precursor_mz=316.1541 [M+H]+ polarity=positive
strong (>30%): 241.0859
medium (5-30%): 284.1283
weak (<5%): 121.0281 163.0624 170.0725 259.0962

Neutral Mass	315.1471
Formula	C18H21NO4
Smiles	COCCNC(=O)c1cccc(OCCOc2ccccc2)c1
Instrument	Orbitrap ID-X
Collision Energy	NCE 30%
